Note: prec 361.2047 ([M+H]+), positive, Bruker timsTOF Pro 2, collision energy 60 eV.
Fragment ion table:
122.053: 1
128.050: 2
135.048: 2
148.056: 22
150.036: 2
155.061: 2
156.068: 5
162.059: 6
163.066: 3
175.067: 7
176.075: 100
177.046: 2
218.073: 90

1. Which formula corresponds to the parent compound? C19H25FN4O2
2. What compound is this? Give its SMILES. CCCC1(CO)CCN(C(=O)NCc2ccc(-n3ccnc3)c(F)c2)C1
